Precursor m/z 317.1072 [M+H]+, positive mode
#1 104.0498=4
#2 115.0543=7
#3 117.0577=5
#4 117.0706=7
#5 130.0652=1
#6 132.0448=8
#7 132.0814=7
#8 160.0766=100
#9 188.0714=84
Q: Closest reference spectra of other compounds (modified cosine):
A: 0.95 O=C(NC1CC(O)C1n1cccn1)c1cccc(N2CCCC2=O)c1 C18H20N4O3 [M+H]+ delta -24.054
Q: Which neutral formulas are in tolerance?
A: C13H10F2N8 (+0.9 ppm), C15H16N4O2S (+1.7 ppm), C12H14F2N4O4 (+5.1 ppm), C10H22FN2O4PS (-7.2 ppm), C12H26ClO3PS (-9.4 ppm); 61 CHNOPSFCl formulas within 10 ppm
Q: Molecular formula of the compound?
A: C15H16N4O2S
Q: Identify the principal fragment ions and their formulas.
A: 188.0714 C11H10NO2+; 160.0766 C10H10NO+; 132.0814 C9H10N+; 132.0448 C8H6NO+; 115.0543 C9H7+
Q: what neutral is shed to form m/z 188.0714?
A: C4H7N3S
Q: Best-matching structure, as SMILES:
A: CCc1nnc(NC(=O)c2cccc(N3CCCC3=O)c2)s1
Q: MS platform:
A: Bruker timsTOF Pro 2
Q: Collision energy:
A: 40 eV
Q: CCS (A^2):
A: 175.9
